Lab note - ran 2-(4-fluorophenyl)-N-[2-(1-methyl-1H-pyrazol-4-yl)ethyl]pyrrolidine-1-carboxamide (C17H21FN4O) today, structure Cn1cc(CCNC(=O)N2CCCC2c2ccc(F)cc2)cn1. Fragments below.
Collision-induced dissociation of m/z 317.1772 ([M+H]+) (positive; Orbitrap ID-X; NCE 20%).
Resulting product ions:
[70.065, 0.03] [C4H8N+], [109.076, 0.13] [C6H9N2+], [123.024, 0.02], [126.103, 0.22] [C6H12N3+], [149.076, 0.45] [C10H10F+], [152.082, 0.03] [C7H10N3O+], [164.087, 0.02] [C10H11FN+], [166.103, 0.13] [C10H13FN+], [192.082, 1.00] [C11H11FNO+], [210.093, 0.07], [317.177, 0.17] [C17H22FN4O+]
